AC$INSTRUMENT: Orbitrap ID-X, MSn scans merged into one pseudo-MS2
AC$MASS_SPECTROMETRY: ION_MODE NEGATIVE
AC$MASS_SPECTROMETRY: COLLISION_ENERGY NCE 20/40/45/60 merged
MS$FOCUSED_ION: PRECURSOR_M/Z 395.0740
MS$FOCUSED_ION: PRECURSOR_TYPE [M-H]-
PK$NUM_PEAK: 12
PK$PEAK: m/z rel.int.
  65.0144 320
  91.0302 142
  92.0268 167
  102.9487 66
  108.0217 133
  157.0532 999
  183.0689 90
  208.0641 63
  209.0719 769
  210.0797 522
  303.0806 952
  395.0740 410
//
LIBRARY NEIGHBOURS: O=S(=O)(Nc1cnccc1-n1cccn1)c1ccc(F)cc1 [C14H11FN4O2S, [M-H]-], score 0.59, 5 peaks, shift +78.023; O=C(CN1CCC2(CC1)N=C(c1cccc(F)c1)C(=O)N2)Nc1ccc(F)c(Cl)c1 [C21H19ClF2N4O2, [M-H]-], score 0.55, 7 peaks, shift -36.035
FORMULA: C17H20N2O5S2
FRAGMENTS: 303.0806 C15H15N2O3S-; 92.0268 C6H4O-
SMILES: CCOc1ccc(S(=O)(=O)Nc2cccc(N3CCCS3(=O)=O)c2)cc1
